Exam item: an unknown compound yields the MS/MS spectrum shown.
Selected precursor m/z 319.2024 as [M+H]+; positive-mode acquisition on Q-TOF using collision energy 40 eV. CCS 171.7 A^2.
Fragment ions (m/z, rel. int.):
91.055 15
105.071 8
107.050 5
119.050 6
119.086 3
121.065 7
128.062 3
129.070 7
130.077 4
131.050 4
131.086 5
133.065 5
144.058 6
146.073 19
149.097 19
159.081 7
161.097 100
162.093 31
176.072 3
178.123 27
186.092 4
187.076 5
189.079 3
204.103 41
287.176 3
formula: C18H26N2O3
name: N-(1-cyclopropyl-2-methoxyethyl)-6-methoxy-2,3,4,5-tetrahydro-1H-3-benzazepine-3-carboxamide
smiles: COCC(NC(=O)N1CCc2cccc(OC)c2CC1)C1CC1
